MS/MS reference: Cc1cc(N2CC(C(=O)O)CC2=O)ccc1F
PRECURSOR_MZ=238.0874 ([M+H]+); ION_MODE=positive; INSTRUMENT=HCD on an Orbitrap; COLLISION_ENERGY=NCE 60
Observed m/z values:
Mass;Height;ion
91.0539;0.04;C7H7+
109.0444;0.24;C7H6F+
110.0522;0.17;C7H7F+
111.0600;0.09;C7H8F+
118.0647;0.03;C8H8N+
124.0552;0.03;C7H7FN+
125.0631;0.03;C7H8FN+
136.0554;0.05;C8H7FN+
138.0709;1.00;C8H9FN+
149.0630;0.02;C9H8FN+
162.0708;0.03;C10H9FN+
